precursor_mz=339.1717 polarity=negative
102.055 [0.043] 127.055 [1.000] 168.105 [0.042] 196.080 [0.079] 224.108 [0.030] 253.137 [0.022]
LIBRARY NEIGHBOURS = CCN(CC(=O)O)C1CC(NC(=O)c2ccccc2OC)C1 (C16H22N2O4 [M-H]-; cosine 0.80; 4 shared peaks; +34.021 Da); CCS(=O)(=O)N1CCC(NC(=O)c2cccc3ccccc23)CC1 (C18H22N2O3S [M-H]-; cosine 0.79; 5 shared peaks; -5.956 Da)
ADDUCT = [M-H]-
FORMULA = C20H24N2O3
FRAGMENTS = 196.080 C13H10NO-, 168.105 C9H14NO2-, 127.055 C10H7-, 102.055 C4H8NO2-
SMILES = CCC(C(=O)O)N1CCCC(NC(=O)c2ccc3ccccc3c2)C1
INSTRUMENT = Bruker timsTOF Pro 2
COLLISION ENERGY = 60 eV
CCS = 186.4
